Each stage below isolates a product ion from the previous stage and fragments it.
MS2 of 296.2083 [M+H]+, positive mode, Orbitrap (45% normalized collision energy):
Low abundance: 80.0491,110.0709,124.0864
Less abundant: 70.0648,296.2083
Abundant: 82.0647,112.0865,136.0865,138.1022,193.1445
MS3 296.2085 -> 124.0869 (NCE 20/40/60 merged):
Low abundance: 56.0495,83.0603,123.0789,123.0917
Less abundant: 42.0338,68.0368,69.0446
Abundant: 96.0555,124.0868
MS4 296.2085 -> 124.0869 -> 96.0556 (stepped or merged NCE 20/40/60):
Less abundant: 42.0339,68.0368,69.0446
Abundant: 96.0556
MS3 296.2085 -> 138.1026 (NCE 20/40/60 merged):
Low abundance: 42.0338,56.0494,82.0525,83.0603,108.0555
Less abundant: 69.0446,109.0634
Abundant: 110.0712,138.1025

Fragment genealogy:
C14H26N5O2+ -(C8H16N2O2)-> C6H10N3+ -(C2H4)-> C4H6N3+
C14H26N5O2+ -(C7H14N2O2)-> C7H12N3+
Question: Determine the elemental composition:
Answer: C14H25N5O2
Question: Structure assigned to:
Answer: 2-(4-(1-ethyl-1H-imidazol-2-yl)piperazin-1-yl)-N-(2-methoxyethyl)acetamide
Question: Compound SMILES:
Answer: CCn1ccnc1N1CCN(CC(=O)NCCOC)CC1
